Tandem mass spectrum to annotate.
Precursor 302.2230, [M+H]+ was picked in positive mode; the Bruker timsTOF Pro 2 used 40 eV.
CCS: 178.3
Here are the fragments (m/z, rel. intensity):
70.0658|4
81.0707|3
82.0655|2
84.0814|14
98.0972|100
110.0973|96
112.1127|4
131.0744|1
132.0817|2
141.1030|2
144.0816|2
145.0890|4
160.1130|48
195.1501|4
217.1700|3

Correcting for [M+H]+, the parent compound comes out at 302.2230 - 1.0073 = 301.2157 Da.
Note: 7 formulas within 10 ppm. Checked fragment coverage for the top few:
C18H27N3O +1.0 ppm, 99%
C15H28FN3O2 -2.8 ppm, 80%
C11H24FN9 +6.2 ppm, 79%
Taking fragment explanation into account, C18H27N3O ranks highest (+1.0 ppm; RDBE 7).
Product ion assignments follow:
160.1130 C11H14N+, loss of C7H14N2O
145.0890 C10H11N+, loss of C8H17N2O
110.0973 C7H12N+, loss of C11H16N2O
98.0972 C6H12N+, loss of C12H16N2O
84.0814 C5H10N+, loss of C13H18N2O; tetrahydropyridinium (piperidine type)
The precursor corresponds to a C18H27N3O species with structure C(=C)CNC(=O)C(C)N1CCC(Nc2ccc(C)cc2)CC1.
